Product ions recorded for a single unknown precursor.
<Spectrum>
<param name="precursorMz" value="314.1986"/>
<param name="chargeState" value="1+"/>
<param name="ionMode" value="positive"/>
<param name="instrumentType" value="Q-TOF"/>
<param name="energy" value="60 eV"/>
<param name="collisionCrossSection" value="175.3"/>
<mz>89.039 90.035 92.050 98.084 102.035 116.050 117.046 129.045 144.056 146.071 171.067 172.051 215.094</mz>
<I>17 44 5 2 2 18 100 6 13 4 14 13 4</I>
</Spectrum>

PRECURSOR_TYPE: [M+H]+
Exact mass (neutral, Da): 313.1903
Which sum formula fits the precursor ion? C17H24N5O+
Which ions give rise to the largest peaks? 172.051 C9H6N3O+; 171.067 C9H7N4+; 144.056 C8H6N3+
Composition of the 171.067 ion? C9H7N4+
The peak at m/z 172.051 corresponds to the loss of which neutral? C8H18N2
Formula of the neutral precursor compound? C17H23N5O
Rings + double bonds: 9
What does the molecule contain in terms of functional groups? amide, tertiary amine, aniline nitrogen, benzene ring, piperazine
SMILES: CC(C)C1CN(C)CCN1C(=O)c1nnc2ccccc2c1N
